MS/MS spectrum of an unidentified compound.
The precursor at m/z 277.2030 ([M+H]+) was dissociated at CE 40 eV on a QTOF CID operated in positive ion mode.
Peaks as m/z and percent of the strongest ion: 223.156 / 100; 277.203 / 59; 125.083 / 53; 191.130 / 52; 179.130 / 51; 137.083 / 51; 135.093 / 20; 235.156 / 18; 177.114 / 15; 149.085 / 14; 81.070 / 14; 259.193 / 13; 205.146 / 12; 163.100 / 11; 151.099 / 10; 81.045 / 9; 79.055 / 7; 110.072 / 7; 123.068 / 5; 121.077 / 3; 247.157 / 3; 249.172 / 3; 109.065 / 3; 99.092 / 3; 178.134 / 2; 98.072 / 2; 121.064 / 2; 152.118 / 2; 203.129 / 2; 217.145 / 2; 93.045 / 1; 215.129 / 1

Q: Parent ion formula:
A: C15H25N4O+
Q: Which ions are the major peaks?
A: 235.156 C12H19N4O+, 223.156 C11H19N4O+, 191.130 C10H15N4+, 179.130 C9H15N4+, 177.114 C9H13N4+, 137.083 C6H9N4+, 125.083 C5H9N4+, 81.070 C6H9+
Q: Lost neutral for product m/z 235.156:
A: C3H6
Q: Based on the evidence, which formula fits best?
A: C15H24N4O
Q: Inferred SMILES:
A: CN(CC1CCCC1O)c1cc(NCC2CC2)ncn1
